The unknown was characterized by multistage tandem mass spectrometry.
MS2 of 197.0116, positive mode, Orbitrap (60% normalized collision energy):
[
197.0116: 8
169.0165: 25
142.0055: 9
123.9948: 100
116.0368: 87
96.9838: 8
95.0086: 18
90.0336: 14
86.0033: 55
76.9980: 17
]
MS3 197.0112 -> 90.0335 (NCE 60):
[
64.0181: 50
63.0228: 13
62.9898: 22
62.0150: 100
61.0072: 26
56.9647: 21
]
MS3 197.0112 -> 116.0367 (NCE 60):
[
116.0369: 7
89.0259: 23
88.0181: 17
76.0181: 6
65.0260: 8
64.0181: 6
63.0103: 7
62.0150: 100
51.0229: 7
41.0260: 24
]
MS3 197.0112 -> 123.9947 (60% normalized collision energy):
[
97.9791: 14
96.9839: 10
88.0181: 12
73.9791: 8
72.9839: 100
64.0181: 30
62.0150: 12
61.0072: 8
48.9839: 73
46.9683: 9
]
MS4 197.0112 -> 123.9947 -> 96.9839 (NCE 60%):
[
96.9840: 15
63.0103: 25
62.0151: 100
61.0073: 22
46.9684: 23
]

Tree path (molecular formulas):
C8H6ClN2O2+ -(CH2ClO2)-> C7H4N2+
Adduct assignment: [M+H]+
Molecular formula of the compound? C8H5ClN2O2
What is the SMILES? c1(C(=O)O)cc2c(Cl)cccn2n1
